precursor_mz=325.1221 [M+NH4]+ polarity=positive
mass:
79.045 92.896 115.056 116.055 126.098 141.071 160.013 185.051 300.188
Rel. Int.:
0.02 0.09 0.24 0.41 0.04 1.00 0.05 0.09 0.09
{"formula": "C15H17NO4S", "precursor_ion": "C15H21N2O4S+", "fragments": "141.071 C11H9+", "groups": "carboxylic acid, sulfonamide, benzene ring", "smiles": "Cc1ccc2ccccc2c1S(=O)(=O)N(C)C(C)C(=O)O", "instrument": "Bruker timsTOF Pro 2", "collision_energy": "stepped 20/40/60 eV", "ccs": "249.1"}
